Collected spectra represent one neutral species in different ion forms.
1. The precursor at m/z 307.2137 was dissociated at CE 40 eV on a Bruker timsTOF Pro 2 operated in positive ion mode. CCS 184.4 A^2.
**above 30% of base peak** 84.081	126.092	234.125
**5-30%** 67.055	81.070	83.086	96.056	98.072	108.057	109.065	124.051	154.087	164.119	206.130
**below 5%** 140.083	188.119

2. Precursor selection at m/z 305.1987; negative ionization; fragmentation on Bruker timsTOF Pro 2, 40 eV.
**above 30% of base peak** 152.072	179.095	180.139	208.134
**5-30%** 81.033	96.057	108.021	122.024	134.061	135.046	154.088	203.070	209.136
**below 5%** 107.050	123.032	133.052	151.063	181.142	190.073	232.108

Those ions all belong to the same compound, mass 306.2064 from 307.2137 as [M+H]+; 306.2060 from 305.1987 as [M-H]-.
So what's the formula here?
C16H26N4O2
Identify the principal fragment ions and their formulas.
from the [M+H]+ precursor, 234.125 C12H16N3O2+, 126.092 C7H12NO+, 124.051 C5H6N3O+, 84.081 C5H10N+, 83.086 C6H11+
Suggested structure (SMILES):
Cn1cc(NC(=O)C2(CC(=O)NC(C)(C)C)CCCC2)cn1
